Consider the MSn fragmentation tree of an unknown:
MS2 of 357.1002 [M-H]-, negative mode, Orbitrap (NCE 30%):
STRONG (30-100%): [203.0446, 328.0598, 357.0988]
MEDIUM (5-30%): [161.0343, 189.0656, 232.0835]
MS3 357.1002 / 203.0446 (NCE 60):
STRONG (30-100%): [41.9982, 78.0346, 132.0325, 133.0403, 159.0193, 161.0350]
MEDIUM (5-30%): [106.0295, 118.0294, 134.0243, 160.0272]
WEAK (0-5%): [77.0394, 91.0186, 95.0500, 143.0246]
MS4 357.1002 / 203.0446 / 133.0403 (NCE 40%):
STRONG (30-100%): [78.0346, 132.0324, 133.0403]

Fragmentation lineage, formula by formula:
C19H18ClN2O3-, minus C9H11Cl gives C10H7N2O3-
- Molecular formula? C19H19ClN2O3
- SMILES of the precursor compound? CCOc1ccc2c(c1)C(NC(C)=O)C(=O)N2Cc1cccc(Cl)c1
